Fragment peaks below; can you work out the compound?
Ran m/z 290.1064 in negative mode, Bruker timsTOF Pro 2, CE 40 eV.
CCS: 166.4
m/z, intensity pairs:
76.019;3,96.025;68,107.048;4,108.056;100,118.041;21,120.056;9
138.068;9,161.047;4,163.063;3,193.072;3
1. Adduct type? [M-H]-
2. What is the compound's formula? C13H14FN5O2
3. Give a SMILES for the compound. O=C(NCC1CCOC1c1ncn[nH]1)c1ncccc1F
4. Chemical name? 3-fluoro-N-{[(2S,3S)-2-(1H-1,2,4-triazol-5-yl)oxolan-3-yl]methyl}pyridine-2-carboxamide
